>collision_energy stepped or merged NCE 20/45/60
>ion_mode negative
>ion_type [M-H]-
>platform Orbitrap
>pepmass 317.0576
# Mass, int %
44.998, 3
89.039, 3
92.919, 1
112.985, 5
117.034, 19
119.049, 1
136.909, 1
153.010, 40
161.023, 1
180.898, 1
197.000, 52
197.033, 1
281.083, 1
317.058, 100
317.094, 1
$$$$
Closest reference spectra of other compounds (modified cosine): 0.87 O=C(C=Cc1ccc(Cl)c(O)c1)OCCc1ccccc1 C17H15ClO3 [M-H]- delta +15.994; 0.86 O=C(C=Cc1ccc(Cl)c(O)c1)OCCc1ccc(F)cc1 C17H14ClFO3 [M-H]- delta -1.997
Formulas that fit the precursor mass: C11H10N8O2S (+0.4 ppm), C21H9F3 (-2.4 ppm), C15H17ClF2OS (-2.5 ppm), C17H15ClO4 (-3.2 ppm), C16H12F2N2OS (+3.3 ppm); 38 CHNOPSFCl formulas within 5 ppm
Which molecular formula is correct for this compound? C17H15ClO4
Structure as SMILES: O=C(C=Cc1ccc(Cl)c(O)c1)OCCc1cccc(O)c1
